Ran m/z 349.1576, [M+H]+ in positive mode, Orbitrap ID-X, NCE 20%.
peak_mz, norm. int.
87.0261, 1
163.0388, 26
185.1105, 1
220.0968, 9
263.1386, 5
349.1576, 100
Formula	C18H24N2O3S
Smiles	O=C(c1cccc2c1OCCO2)N1CCCN(C2CCSC2)CC1
